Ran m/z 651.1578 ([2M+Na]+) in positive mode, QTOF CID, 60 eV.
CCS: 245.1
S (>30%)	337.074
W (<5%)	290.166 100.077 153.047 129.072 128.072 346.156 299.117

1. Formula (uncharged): C15H14N4O2S
2. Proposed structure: COc1ccc(-c2n[nH]cc2C(=O)NCc2cscn2)cc1
